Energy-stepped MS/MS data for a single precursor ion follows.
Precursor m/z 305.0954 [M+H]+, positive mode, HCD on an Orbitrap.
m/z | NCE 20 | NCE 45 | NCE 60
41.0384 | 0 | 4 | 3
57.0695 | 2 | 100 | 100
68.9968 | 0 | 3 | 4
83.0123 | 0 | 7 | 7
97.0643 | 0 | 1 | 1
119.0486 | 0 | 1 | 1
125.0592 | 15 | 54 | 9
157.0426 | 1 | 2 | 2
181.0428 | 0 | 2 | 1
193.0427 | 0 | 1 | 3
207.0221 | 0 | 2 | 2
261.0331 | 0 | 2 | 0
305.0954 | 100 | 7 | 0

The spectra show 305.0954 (C15H17N2O3S+) as the strongest signal at low energy, with 57.0695 (C4H9+) taking its place at high energy.
Main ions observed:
57.0695 C4H9+
Give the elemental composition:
C15H16N2O3S
Q: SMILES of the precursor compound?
c1cc2c(cc1OC)sc1nc(O)c(CCCC)c(=O)n12
Name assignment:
3-butyl-2-hydroxy-8-methoxy-4H-pyrimido[2,1-b][1,3]benzothiazol-4-one
